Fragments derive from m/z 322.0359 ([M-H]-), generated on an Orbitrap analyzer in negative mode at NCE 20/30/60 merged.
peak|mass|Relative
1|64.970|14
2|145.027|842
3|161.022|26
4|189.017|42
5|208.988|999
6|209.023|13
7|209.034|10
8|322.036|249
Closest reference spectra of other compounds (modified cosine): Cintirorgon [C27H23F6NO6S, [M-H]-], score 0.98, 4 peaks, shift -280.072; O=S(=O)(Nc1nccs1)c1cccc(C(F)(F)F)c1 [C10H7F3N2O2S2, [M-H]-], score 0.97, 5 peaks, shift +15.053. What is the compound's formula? C12H12F3NO4S. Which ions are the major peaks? 145.027 C7H4F3-. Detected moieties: carboxylic acid, sulfonamide, benzene ring, pyrrolidine, trifluoromethyl. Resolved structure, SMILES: O=C(O)C1CCCN1S(=O)(=O)c1cccc(C(F)(F)F)c1.
